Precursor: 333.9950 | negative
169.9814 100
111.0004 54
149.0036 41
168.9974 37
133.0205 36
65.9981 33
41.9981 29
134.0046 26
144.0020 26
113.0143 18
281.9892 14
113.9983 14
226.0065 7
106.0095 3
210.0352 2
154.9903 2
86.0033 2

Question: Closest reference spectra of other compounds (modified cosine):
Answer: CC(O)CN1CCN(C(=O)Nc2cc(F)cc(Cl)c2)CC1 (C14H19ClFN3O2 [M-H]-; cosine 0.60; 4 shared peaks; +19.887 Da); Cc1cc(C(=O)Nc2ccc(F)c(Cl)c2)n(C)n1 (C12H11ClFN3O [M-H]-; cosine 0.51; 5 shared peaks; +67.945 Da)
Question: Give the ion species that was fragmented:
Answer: [M-H]-
Question: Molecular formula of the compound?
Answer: C15H8Cl2FN3O
Question: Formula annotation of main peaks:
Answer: 168.9974 C7H3ClFN2-; 149.0036 C8H4ClN-; 133.0205 C7H2FN2-; 111.0004 C6H4Cl-; 65.9981 C3NO-
Question: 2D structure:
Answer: Clc1ccc(C(=O)C(C#N)=NNc2ccc(F)c(Cl)c2)cc1
Question: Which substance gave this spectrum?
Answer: SC99
Question: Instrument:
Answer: Orbitrap ID-X
Question: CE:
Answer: 60% (normalized)
